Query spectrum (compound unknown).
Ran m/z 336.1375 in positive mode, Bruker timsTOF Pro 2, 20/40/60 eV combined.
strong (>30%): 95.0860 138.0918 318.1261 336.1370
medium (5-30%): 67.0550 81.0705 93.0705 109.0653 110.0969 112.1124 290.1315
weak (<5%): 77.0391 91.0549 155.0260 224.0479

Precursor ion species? [M+H]+. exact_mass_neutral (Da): 335.1288. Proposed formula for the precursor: C18H23ClNO3+. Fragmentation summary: 318.1261 C18H21ClNO2+, 138.0918 C8H12NO+, 95.0860 C7H11+. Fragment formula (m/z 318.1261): C18H21ClNO2+. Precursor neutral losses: H2O (water) to 318.1261. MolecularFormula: C18H22ClNO3. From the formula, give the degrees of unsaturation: 8. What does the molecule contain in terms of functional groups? carboxylic acid; amide; benzene ring; pyrrolidine; aryl chloride. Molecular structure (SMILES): C(=O)(O)C(C)(CC(=O)N1CCC2CCCC21)c1ccc(Cl)cc1. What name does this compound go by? 2-(4-chlorophenyl)-2-methyl-4-{octahydrocyclopenta[b]pyrrol-1-yl}-4-oxobutanoic acid.
